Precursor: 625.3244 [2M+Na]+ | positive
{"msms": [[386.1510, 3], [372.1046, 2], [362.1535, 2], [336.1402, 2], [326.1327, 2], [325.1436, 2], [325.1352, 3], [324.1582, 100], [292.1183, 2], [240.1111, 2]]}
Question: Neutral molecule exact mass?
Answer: 301.1678
Question: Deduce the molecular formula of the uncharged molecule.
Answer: C18H23NO3
Question: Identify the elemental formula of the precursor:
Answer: C36H46N2NaO6+
Question: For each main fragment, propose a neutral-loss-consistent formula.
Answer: 324.1582 C18H23NNaO3+
Question: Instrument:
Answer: Bruker timsTOF Pro 2
Question: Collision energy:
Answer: 20 eV
Question: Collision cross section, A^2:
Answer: 238.6
